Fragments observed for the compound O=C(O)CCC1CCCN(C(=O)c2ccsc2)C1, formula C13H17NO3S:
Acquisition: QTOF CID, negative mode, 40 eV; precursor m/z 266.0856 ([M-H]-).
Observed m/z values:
strong (>30%): 82.997 [C4H3S-]
medium (5-30%): 97.011 138.002 [C6H4NOS-] 192.049 [C10H10NOS-] 194.101 [C11H16NS-] 222.095 [C12H16NOS-]
weak (<5%): 97.983 120.046 [C7H6NO-] 188.108 221.089 [C12H15NOS-] 266.088 [C13H16NO3S-]
Ion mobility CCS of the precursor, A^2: 163.4
